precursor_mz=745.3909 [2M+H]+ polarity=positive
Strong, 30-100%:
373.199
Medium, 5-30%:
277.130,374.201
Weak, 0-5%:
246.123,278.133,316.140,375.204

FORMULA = C18H24N6O3
FRAGMENTS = 373.199 C18H25N6O3+, 316.140 C15H18N5O3+, 277.130 C13H17N4O3+, 246.123 C13H16N3O2+
SMILES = CCc1nnc(CNC(=O)C2CC(=O)N(C3CC3)C2c2cnn(C)c2C)o1
INSTRUMENT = Bruker timsTOF Pro 2
COLLISION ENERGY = 20 eV
CCS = 273.0
